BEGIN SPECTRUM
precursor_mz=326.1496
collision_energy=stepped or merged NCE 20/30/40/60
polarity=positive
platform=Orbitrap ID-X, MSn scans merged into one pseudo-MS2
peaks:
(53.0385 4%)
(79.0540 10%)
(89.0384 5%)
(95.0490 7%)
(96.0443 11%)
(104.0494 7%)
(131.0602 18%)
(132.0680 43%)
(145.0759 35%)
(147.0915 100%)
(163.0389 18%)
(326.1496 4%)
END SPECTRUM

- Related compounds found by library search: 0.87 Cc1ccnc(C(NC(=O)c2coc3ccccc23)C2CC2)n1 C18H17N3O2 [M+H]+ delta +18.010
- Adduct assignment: [M+H]+
- Elemental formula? C18H19N3O3
- Fragment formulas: 163.0389 C9H7O3+; 147.0915 C9H11N2+; 145.0759 C9H9N2+; 132.0680 C8H8N2+; 131.0602 C8H7N2+; 104.0494 C7H6N+; 96.0443 C5H6NO+; 79.0540 C6H7+
- Predicted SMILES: Cc1ccnc(C(NC(=O)c2ccc(CC(=O)O)cc2)C2CC2)n1
